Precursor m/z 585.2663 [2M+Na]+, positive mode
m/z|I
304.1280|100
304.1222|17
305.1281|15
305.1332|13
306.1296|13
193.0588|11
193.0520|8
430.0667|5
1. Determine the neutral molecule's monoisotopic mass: 281.1376
2. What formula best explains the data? C13H19N3O4
3. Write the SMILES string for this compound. Cc1noc(CCCC(=O)N2CCCCC2C(=O)O)n1
4. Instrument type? Bruker timsTOF Pro 2
5. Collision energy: 40 eV
6. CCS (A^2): 225.3
